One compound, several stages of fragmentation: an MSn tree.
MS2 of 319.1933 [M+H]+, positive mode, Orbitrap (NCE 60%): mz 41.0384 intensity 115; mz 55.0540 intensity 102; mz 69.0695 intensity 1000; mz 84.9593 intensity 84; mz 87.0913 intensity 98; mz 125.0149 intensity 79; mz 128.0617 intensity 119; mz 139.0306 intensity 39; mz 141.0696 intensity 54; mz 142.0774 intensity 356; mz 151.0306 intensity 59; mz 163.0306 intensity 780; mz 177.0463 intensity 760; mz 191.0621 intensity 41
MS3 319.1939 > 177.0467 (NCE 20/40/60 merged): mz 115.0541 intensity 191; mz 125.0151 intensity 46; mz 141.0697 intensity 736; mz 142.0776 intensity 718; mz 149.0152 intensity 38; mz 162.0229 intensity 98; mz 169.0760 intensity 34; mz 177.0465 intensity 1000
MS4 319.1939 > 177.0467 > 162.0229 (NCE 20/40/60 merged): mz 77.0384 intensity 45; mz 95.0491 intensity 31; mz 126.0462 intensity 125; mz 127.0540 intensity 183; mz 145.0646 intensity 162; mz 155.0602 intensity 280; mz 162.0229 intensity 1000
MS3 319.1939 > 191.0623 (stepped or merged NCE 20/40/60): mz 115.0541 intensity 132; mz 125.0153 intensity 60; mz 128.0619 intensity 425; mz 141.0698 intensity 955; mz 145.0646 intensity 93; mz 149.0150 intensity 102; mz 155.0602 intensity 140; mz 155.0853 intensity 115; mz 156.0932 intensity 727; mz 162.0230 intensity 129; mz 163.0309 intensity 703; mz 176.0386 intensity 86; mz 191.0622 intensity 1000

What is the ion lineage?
C19H28ClN2+ -(C8H18N2)-> C11H10Cl+ -(CH3)-> C10H7Cl+
C19H28ClN2+ -(C7H16N2)-> C12H12Cl+
formula	C19H27ClN2
smiles	CC1(C)CCC(CN2CCNCC2)=C(c2ccc(Cl)cc2)C1
